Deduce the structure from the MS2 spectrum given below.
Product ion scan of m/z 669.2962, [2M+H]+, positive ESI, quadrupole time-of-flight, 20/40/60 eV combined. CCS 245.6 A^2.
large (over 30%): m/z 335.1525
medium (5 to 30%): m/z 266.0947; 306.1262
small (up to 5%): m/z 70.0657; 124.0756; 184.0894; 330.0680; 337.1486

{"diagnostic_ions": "70.0657 = pyrrolinium (proline/pyrrolidine immonium)", "formula": "C18H23ClN2O2", "smiles": "C(C)c1c(Cl)ccc(CC)c1NC(=O)C1CC(=O)N(C2CC2)C1"}
